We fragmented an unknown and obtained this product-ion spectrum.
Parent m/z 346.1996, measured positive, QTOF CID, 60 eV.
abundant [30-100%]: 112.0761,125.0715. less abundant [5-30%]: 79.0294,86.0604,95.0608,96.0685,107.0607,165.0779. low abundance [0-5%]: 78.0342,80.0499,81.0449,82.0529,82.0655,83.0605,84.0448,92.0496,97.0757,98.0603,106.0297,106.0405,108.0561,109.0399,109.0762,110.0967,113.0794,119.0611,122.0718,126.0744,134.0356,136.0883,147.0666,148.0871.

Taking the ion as [M+H]+, the neutral mass is 346.1996 - 1.0073 = 345.1923 Da.
Accurate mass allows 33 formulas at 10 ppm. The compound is C16H23N7O2 (+2.9 ppm, 9 rings plus double bonds).
Explained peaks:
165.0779 C7H9N4O+, loss of C9H15N3O
125.0715 C6H9N2O+, loss of C10H15N5O
112.0761 C6H10NO+, loss of C10H14N6O
96.0685 C5H8N2+, loss of C11H16N5O2
95.0608 C5H7N2+, loss of C11H17N5O2
86.0604 C4H8NO+, loss of C12H16N6O
79.0294 C4H3N2+, loss of C12H21N5O2
What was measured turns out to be CNC(=O)c1ccc(NCC2OCCN(C)C2c2ccnn2C)nn1, i.e. C16H23N7O2.
